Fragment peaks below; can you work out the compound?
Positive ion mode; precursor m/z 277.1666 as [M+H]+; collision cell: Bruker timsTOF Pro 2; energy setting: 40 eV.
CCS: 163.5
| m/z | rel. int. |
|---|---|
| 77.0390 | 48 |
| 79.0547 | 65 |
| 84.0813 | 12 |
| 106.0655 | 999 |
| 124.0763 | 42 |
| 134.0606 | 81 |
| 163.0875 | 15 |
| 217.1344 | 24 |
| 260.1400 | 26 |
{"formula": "C14H20N4O2", "smiles": "CCc1ccnc(C(=O)N2CCC(NC(N)=O)CC2)c1"}
